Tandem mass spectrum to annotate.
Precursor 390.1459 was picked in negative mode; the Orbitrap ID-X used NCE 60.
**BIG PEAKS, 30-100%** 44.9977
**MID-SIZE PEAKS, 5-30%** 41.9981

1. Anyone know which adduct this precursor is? [M+HCOO]-
2. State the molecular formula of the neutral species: C21H19N3O2
3. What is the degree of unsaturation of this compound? 14
4. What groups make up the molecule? amide; benzene ring; pyridine
5. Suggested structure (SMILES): Cc1ccnc2ccc(C(=O)N3Cc4ccccc4CC3C(N)=O)cc12
